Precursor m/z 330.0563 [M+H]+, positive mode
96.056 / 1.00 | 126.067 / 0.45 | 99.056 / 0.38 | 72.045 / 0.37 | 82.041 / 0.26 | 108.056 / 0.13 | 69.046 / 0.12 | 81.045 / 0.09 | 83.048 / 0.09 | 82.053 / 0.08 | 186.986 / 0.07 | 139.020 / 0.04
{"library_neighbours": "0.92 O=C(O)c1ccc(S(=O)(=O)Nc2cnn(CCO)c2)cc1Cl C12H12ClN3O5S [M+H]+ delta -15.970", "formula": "C12H12FN3O5S", "fragments": "186.986 C7H4FO3S+, 139.020 C7H4FO2+, 126.067 C5H8N3O+, 82.053 C4H6N2+, 69.046 C3H5N2+", "smiles": "O=C(O)c1ccc(S(=O)(=O)Nc2cnn(CCO)c2)c(F)c1", "instrument": "Bruker timsTOF Pro 2", "collision_energy": "40 eV", "ccs": "177.0"}
